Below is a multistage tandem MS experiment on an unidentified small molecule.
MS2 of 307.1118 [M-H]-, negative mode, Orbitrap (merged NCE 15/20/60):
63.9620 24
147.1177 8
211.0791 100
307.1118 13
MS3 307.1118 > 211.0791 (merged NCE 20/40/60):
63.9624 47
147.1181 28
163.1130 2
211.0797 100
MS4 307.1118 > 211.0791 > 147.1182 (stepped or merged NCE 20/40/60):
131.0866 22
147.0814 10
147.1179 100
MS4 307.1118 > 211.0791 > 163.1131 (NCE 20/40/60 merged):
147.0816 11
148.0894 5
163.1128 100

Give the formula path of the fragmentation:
C15H19N2O3S- -(C4H4N2O)-> C11H15O2S- -(O2S)-> C11H15-
C15H19N2O3S- -(C4H4N2O)-> C11H15O2S- -(OS)-> C11H15O-
Q: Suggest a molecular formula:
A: C15H20N2O3S
Q: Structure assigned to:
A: 5-tert-butyl-2-methyl-N-(5-methyl-1,2-oxazol-4-yl)benzene-1-sulfonamide
Q: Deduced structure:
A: Cc1ccc(C(C)(C)C)cc1S(=O)(=O)Nc1cnoc1C
